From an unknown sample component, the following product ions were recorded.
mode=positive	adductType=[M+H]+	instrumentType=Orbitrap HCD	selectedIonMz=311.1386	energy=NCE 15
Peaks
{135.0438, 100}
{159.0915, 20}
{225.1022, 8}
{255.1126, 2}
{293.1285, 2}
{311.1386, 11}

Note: [M+H]+ assumed; M = 311.1386 - 1.0073 = 310.1313 Da.
20 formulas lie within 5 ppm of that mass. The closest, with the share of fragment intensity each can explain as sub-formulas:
C18H18N2O3 -1.4 ppm, 100%
C12H19N6O2P +2.0 ppm, 98%
C11H15FN8O2 +3.6 ppm, 98%
Candidate C18H18N2O3 preferred (-1.4 ppm, RDBE 11); candidates such as C12H19N6O2P achieve the same coverage only with more heteroatom kinds.
Going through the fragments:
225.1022 C14H13N2O+, loss of C4H6O2
159.0915 C10H11N2+, loss of C8H8O3
135.0438 C8H7O2+, loss of C10H12N2O; methylenedioxybenzyl or methoxybenzoyl
The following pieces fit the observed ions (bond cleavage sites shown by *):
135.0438 *C(=O)c1cccc(OC)c1
Spectrum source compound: COc1cccc(C(=O)N2CC(C)C(=O)Nc3ccccc32)c1, C18H18N2O3.
